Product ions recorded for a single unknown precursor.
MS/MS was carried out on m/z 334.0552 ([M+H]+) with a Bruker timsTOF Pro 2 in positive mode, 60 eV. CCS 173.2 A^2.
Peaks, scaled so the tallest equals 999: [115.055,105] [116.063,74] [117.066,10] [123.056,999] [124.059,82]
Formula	C15H16BrN3O
Rdbe	9
Groups	amide; benzene ring; pyrazole; aryl bromide
Smiles	Cc1cc(C(=O)NC2(c3cccc(Br)c3)CC2)nn1C
